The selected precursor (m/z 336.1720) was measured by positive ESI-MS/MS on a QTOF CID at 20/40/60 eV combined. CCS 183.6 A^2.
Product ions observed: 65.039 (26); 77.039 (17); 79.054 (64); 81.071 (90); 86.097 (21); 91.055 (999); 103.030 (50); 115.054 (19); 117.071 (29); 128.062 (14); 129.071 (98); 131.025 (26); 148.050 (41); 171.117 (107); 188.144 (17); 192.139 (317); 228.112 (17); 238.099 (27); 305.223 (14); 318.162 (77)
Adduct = [M+H]+
Formula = C20H21N3O2
Smiles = N#Cc1ccc(C(=O)N(Cc2ccccc2)CC2(O)CCCC2)nc1
